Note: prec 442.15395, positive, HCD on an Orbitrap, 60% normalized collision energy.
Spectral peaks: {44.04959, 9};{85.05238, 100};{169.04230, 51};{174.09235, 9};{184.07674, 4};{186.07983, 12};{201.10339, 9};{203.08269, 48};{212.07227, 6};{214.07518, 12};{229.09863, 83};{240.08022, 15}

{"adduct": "[M+H]+", "precursor_ion": "C23H25ClN3O4+", "fragments": "212.07227 C13H10NO2+, 184.07674 C12H10NO+, 174.09235 C11H12NO+, 169.04230 C9H10ClO+, 85.05238 C4H7NO+, 44.04959 C2H6N+", "formula": "C23H24ClN3O4", "smiles": "COc1ccc(-c2ccc(=O)n(CCNC(=O)COc3cc(C)c(Cl)c(C)c3)n2)cc1"}
